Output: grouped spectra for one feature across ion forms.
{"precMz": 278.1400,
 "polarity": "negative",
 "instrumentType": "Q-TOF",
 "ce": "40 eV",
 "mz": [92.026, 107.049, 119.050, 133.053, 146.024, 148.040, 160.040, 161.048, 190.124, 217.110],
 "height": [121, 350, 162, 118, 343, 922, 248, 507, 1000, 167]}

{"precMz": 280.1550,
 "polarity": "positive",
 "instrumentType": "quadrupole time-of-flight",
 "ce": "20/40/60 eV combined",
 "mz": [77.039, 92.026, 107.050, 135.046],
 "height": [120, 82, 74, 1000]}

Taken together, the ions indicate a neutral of 279.1473 from 278.1400 as [M-H]-; 279.1477 from 280.1550 as [M+H]+.
1. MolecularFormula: C15H21NO4
2. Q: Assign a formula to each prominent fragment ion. from the [M+H]+ precursor, 135.046 C8H7O2+, 107.050 C7H7O+, 92.026 C6H4O+, 77.039 C6H5+
3. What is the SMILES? COc1ccc(C(=O)N(CC(=O)O)CC(C)(C)C)cc1
4. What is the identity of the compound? 2-[N-(2,2-dimethylpropyl)-1-(4-methoxyphenyl)formamido]acetic acid
